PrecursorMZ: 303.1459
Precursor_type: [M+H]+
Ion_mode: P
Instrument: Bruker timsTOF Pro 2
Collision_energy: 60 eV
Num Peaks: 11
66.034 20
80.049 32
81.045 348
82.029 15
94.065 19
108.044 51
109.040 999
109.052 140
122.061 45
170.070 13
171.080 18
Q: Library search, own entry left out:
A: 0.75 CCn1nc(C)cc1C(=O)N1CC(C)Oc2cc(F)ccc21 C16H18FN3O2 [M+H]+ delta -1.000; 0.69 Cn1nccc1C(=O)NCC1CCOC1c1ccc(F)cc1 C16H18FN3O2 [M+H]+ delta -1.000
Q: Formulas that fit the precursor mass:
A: C12H19FN4O4 (-1.4 ppm), C14H26Cl2F2 (+2.2 ppm), C15H18N4O3 (+2.4 ppm), C7H23ClN8OS (-5.9 ppm), C12H22N4O3S (-8.7 ppm); 32 CHNOPSFCl formulas within 10 ppm
Q: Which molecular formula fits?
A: C15H18N4O3
Q: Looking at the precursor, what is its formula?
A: C15H19N4O3+
Q: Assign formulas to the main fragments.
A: 122.061 C7H8NO+, 109.040 C5H5N2O+, 108.044 C6H6NO+, 81.045 C4H5N2+, 80.049 C5H6N+
Q: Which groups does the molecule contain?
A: amide; benzene ring; imidazole
Q: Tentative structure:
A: N(C)(C)C(=O)COc1ccc(NC(=O)c2c[nH]c(C)n2)cc1
